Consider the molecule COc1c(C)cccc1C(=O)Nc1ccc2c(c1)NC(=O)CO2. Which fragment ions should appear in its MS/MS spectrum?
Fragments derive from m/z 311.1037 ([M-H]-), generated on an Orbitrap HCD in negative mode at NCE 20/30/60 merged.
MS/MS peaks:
<masses>311.102 269.091 189.029 161.034 148.027 41.998 134.047 121.040 267.075 133.040 295.071 283.107 132.032 94.029</masses>
<heights>100 57 37 29 21 14 10 8 7 7 6 5 3 3</heights>
<ann>"C17H15N2O4-" "C15H13N2O3-" "C9H5N2O3-" "C8H5N2O2-" "C7H4N2O2-" "CNO-" "C7H6N2O-" "C6H5N2O-" "C15H11N2O3-" "C7H5N2O-" "C16H11N2O4-" "C16H15N2O3-" "" ""</ann>
